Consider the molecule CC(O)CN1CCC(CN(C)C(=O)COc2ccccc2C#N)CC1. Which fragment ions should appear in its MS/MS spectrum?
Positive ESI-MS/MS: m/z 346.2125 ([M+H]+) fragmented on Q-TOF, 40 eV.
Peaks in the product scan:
strong (>30%): 156.139
medium (5-30%): 98.097 110.097 124.112 132.045 138.128 183.150 328.202 346.212
weak (<5%): 96.081 102.092 108.081 122.097 136.113 137.120 140.108 154.123 167.155
Ion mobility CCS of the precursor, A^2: 180.3
